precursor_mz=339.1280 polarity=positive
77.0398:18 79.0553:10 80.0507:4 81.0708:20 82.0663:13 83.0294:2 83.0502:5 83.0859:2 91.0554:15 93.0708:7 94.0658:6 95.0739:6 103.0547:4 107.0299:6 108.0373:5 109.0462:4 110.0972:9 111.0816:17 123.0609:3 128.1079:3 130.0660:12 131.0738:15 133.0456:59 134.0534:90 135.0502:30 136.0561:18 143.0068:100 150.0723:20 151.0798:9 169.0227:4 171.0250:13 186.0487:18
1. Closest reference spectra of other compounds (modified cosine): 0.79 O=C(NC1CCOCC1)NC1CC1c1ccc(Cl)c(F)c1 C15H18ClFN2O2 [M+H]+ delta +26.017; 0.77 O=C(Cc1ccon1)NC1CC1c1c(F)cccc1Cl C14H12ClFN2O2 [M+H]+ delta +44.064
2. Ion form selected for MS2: [M+H]+
3. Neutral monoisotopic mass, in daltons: 338.1197
4. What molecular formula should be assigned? C17H20ClFN2O2
5. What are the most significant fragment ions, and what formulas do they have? 186.0487 C9H10ClFN+, 150.0723 C9H9FN+, 143.0068 C7H5ClF+, 136.0561 C8H7FN+, 135.0502 C8H6FN+, 134.0534 C9H7F+, 133.0456 C9H6F+, 81.0708 C6H9+
6. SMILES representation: O=C(NC1CC1c1c(F)cccc1Cl)NC1CC12CCOCC2
7. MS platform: Bruker timsTOF Pro 2
8. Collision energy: 60 eV
9. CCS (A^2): 175.3
